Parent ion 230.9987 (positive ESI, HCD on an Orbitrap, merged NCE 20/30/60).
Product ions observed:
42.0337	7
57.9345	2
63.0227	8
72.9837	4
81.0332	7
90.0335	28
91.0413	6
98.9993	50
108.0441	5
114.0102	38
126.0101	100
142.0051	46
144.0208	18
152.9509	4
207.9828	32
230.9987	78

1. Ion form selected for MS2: [M+H]+
2. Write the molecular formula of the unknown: C8H7ClN2O2S
3. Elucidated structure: CC1=NS(=O)(=O)c2cc(Cl)ccc2N1
4. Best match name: diazoxide
